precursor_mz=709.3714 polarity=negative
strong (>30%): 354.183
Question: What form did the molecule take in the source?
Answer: [2M-H]-
Question: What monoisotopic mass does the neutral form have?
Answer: 355.1896
Question: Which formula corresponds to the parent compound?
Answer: C20H25N3O3
Question: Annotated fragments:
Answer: 354.183 C20H24N3O3-
Question: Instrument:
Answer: Bruker timsTOF Pro 2
Question: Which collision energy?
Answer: 20 eV
Question: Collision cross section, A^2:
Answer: 261.3
